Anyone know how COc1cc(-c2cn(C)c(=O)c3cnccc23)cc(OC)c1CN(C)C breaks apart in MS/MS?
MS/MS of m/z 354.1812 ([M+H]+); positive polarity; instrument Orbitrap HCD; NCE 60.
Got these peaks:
<peaks>
180.0807;4
194.0966;3
197.0714;3
206.0841;6
208.0759;2
208.1002;2
210.0914;2
221.0711;18
224.1073;3
233.0714;4 C15H9N2O+
234.0791;100 C15H10N2O+
235.0869;22 C15H11N2O+
236.0947;12 C15H12N2O+
247.0878;3 C16H11N2O+
248.0949;6 C16H12N2O+
249.1025;53 C16H13N2O+
251.1182;3 C16H15N2O+
263.0810;3 C16H11N2O2+
264.0897;62 C16H12N2O2+
309.1238;2 C18H17N2O3+
</peaks>
